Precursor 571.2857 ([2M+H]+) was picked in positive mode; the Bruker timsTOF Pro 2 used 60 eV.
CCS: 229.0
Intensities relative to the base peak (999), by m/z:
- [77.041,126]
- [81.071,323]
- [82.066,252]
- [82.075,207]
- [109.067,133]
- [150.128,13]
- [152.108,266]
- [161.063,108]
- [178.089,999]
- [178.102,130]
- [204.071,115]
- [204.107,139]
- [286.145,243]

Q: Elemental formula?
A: C14H23NO3S
Q: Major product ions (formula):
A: 178.089 C7H16NO2S+; 152.108 C9H14NO+; 81.071 C6H9+
Q: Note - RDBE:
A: 4
Q: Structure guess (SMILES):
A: CS(=O)(=O)CC1CCN(C(=O)C2CC2C2CC2)CC1
Q: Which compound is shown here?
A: 1-[(1R,2S)-[1,1'-bi(cyclopropane)]-2-carbonyl]-4-(methanesulfonylmethyl)piperidine
